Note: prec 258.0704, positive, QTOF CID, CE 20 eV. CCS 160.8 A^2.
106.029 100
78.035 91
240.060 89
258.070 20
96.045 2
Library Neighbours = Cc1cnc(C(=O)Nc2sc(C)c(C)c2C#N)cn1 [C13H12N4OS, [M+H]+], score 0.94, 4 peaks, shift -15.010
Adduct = [M+H]+
Candidate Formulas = C13H11N3OS (+3.3 ppm), C7H13F2N3O3S (-5.6 ppm), C15H9F2NO (-8.2 ppm); 26 CHNOPSFCl formulas within 10 ppm
Formula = C13H11N3OS
Fragments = 240.060 C13H10N3S+; 106.029 C6H4NO+; 78.035 C5H4N+
Smiles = c1cccc(C(=O)Nc2sc(C)c(C)c2C#N)n1
